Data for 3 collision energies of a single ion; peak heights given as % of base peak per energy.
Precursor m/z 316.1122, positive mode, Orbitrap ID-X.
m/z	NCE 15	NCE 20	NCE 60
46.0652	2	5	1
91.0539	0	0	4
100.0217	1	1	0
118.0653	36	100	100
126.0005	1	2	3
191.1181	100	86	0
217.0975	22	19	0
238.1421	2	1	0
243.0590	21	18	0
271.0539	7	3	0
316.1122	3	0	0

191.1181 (C11H15N2O+) is most intense at low collision energy but is overtaken by 118.0653 (C8H8N+) at high collision energy.
{"adduct": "[M+H]+", "fragments": "243.0590 C13H11N2OS+, 217.0975 C12H13N2O2+, 191.1181 C11H15N2O+, 118.0653 C8H8N+", "formula": "C16H17N3O2S", "smiles": "c1ccc(NC(=O)N2c3ccccc3CC2C(=O)NCC)s1"}
